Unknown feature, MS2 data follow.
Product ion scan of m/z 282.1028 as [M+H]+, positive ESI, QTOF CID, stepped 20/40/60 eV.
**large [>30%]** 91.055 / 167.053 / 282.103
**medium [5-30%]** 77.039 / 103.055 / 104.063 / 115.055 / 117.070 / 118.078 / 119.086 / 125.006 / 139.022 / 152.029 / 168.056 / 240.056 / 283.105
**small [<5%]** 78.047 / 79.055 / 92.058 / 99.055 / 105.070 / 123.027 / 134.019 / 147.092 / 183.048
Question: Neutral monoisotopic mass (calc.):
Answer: 281.0946
Question: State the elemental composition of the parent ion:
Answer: C11H16N5O2S+
Question: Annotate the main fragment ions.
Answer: 167.053 C9H11OS+; 119.086 C9H11+; 117.070 C9H9+; 104.063 C8H8+; 91.055 C7H7+
Question: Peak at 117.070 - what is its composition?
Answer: C9H9+
Question: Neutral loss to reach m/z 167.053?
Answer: C2H5N5O
Question: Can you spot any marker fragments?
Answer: 91.055 = benzyl/tropylium; 77.039 = phenyl
Question: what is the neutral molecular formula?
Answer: C11H15N5O2S
Question: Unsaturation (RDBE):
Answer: 7
Question: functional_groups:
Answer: aniline nitrogen, sulfonamide, benzene ring
Question: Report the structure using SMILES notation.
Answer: CC(C)c1ccc(S(=O)(=O)Nc2nnn(C)n2)cc1
